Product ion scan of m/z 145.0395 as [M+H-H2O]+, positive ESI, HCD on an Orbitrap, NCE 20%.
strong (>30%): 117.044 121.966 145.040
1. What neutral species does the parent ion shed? CO (carbon monoxide) to 117.044
2. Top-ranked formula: C8H6N2O2
3. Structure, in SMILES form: O=C(O)c1c[nH]c2cccnc12
